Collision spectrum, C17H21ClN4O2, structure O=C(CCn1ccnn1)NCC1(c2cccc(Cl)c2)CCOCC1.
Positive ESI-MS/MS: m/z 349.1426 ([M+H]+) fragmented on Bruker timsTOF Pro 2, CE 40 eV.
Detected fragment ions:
125.016(1000) "C7H6Cl+"|127.055(128) "C10H7+"|128.063(186) "C10H8+"|144.094(132) "C11H12+"|156.094(140) "C12H12+"|163.032(394) "C10H8Cl+"|165.047(211) "C10H10Cl+"|191.063(111) "C12H12Cl+"
